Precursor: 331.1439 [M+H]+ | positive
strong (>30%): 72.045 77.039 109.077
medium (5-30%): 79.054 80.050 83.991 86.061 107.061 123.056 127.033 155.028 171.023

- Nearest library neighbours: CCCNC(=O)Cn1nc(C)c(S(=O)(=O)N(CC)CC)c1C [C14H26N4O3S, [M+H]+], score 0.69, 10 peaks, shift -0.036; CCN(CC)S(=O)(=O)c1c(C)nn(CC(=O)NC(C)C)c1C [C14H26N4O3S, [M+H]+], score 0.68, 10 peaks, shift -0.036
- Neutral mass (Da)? 330.1362
- Which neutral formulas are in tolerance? C14H28Cl2O4 (+0.5 ppm), C13H22N4O4S (+1.4 ppm), C19H23O3P (-5.6 ppm); 58 CHNOPSFCl formulas within 10 ppm
- Provide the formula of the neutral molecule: C13H22N4O4S
- Resolved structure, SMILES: Cc1nn(CC(=O)N(C)C)c(C)c1S(=O)(=O)N1CCOCC1
- MS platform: Bruker timsTOF Pro 2
- Which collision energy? 60 eV
- CCS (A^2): 178.0
